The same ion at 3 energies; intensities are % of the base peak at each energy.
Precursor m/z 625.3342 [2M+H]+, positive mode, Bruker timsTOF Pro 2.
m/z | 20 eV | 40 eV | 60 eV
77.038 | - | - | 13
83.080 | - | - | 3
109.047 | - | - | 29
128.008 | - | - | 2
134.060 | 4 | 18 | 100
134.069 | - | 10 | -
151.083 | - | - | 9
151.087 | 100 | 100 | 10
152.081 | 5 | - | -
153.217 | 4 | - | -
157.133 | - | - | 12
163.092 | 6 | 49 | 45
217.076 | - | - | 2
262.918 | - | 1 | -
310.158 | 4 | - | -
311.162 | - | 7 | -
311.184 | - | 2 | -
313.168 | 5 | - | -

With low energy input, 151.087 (C8H11N2O+) is the prominent product ion; with high energy input, 134.060 (C8H8NO+) is.
Fragments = 163.092 C11H12F+, 151.087 C8H11N2O+, 134.060 C8H8NO+, 77.038 C6H5+
Formula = C19H21FN2O
Smiles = NC(=O)c1cccc(CNC2(c3ccc(F)cc3)CCCC2)c1
